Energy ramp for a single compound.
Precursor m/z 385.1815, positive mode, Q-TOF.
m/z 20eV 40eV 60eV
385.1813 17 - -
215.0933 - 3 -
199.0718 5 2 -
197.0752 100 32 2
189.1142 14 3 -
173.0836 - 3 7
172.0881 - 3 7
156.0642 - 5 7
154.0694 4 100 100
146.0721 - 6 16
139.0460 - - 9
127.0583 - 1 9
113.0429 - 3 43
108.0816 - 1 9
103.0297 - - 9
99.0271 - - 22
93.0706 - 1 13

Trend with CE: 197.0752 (C9H13N2OS+) dominant early, 154.0694 (C8H12NS+) dominant late.
How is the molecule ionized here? [M+H]+. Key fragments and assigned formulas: 197.0752 C9H13N2OS+, 189.1142 C10H13N4+, 154.0694 C8H12NS+, 146.0721 C8H8N3+. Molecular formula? C19H24N6OS. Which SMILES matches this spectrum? CC(C)(C)c1csc(CNC(=O)N2CCN(c3ccc(C#N)cn3)CC2)n1.
